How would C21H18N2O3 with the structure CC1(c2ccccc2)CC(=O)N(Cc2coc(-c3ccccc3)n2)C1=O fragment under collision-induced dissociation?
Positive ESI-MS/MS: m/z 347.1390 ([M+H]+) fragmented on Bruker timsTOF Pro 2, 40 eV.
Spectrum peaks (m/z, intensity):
strong (>30%): 103.0549 130.0658 158.0608
medium (5-30%): 117.0708 144.0817 145.0667 216.1031
weak (<5%): 77.0399 105.0343 131.0630 244.0977 347.1397
